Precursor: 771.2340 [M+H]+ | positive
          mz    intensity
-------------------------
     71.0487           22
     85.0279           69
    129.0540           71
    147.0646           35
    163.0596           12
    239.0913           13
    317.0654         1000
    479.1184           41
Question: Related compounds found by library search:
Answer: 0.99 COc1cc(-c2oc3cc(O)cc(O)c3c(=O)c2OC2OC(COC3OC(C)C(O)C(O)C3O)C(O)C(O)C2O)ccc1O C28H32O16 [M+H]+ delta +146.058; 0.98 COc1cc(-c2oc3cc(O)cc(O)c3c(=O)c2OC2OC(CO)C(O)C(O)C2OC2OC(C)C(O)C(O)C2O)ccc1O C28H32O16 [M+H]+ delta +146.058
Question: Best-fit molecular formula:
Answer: C34H42O20
Question: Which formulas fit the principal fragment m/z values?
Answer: 317.0654 C16H13O7+, 129.0540 C6H9O3+, 85.0279 C4H5O2+
Question: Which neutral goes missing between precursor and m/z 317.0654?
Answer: C18H30O13
Question: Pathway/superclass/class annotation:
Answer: Shikimates and Phenylpropanoids > Flavonoids > Flavonols
Question: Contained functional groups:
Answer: phenol; alcohol; methoxy; glycoside; benzene ring
Question: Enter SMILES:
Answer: CC1OC(OCC2OC(Oc3c(-c4ccc(O)c(OC)c4)oc4cc(O)cc(O)c4c3=O)C(OC3OC(C)C(O)C(O)C3O)C(O)C2O)C(O)C(O)C1O
Question: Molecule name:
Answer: Typhaneoside
Question: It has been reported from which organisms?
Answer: Calendula officinalis
Question: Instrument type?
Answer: Orbitrap ID-X
Question: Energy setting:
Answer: 20% (normalized)
